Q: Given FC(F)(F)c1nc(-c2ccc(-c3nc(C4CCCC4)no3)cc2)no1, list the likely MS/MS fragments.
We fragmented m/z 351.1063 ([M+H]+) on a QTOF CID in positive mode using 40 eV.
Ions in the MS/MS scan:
Tall | 241.0221
Medium | 90.0350, 116.0384, 144.0327, 163.0304, 213.0297
Short | 68.9954, 69.0704, 185.0332, 213.0253
CCS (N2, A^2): 184.3
